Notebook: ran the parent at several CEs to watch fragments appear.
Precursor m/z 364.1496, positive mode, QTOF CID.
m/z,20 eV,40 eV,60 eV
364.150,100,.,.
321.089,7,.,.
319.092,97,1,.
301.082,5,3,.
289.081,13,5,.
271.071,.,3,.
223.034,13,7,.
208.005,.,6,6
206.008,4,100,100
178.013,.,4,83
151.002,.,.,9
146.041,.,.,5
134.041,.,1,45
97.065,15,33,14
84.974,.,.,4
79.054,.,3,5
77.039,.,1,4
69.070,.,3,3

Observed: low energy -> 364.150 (C18H23FN3O2S+) base peak; high energy -> 206.008 (C10H5FNOS+) base peak.
{"adduct": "[M+H]+", "fragments": "319.092 C16H16FN2O2S+; 289.081 C15H14FN2OS+; 223.034 C10H8FN2OS+; 206.008 C10H5FNOS+; 178.013 C9H5FNS+; 97.065 C6H9O+", "formula": "C18H22FN3O2S", "name": "N-{[4-(dimethylamino)oxan-4-yl]methyl}-2-(4-fluorophenyl)-1,3-thiazole-4-carboxamide", "smiles": "CN(C)C1(CNC(=O)c2csc(-c3ccc(F)cc3)n2)CCOCC1"}
